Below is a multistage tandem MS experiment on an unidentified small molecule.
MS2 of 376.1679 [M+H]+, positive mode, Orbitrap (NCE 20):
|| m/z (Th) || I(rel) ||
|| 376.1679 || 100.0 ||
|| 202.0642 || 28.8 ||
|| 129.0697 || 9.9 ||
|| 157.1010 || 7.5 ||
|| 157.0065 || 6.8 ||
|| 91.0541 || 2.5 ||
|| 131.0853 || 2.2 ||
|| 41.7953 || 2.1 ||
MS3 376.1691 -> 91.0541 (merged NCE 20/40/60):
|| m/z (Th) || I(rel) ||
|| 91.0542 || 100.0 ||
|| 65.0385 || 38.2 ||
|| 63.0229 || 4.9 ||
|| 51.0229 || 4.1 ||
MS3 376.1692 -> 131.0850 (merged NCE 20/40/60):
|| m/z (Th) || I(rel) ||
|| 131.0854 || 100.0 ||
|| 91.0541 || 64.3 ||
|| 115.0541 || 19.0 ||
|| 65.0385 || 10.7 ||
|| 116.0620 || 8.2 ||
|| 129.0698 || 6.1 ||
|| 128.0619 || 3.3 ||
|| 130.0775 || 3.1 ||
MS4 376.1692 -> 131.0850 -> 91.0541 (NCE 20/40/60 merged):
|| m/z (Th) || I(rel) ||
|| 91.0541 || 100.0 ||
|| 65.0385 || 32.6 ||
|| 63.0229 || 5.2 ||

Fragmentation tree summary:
C19H26N3O3S+ -(C12H19N3O3S)-> C7H7+
C19H26N3O3S+ -(C9H15N3O3S)-> C10H11+ -(C3H4)-> C7H7+
Formula: C19H25N3O3S
Smiles: CN(C)S(=O)(=O)c1ccc(NCC2(c3ccccc3)CCOCC2)nc1
